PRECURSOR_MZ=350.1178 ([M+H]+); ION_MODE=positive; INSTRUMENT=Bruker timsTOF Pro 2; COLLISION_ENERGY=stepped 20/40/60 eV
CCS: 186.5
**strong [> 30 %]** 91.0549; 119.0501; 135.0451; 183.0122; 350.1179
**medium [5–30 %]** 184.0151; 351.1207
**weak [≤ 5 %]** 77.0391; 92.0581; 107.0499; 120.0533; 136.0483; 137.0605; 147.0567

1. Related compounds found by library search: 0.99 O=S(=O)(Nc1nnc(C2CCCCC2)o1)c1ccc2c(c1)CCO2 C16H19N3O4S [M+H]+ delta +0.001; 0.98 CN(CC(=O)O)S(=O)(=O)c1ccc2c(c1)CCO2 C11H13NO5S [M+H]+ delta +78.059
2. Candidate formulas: C16H19N3O4S (+2.6 ppm), C15H24ClNO4S (-2.7 ppm), C12H25ClFNO5S (-5.9 ppm), C8H18ClF2N7O4 (+8.1 ppm); 88 CHNOPSFCl formulas within 10 ppm
3. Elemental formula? C16H19N3O4S
4. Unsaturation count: 9
5. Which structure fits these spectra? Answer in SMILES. O=S(=O)(Nc1nnc(CC2CCCC2)o1)c1ccc2c(c1)CCO2
